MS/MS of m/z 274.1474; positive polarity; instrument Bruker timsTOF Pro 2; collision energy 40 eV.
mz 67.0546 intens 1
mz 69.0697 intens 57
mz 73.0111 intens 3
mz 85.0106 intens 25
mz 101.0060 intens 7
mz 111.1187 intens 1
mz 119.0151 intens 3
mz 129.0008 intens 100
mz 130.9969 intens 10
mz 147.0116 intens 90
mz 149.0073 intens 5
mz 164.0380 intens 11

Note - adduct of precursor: [M+H]+. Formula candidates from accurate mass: C11H17F2N5O (0.0 ppm), C13H23NO3S (+0.9 ppm), C11H20FN5S (-8.1 ppm); 11 CHNOPSFCl formulas within 10 ppm. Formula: C13H23NO3S. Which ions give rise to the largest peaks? 164.0380 C5H10NO3S+, 147.0116 C5H7O3S+, 129.0008 C5H5O2S+, 119.0151 C4H7O2S+, 101.0060 C4H5OS+, 73.0111 C3H5S+, 69.0697 C5H9+. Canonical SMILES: O=C(NC1CCCCCCC1)C1CCS(=O)(=O)C1.
